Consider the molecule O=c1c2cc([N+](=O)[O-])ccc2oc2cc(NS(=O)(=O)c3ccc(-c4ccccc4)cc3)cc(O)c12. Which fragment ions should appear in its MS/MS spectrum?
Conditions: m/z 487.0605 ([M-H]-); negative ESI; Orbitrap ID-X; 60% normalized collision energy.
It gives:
169.0658 221 C12H9O-
243.0165 999
270.0274 727 C13H6N2O5-
271.0352 473 C13H7N2O5-
377.1042 501
423.0968 257
441.0659 577 C25H15NO5S-
473.0553 182
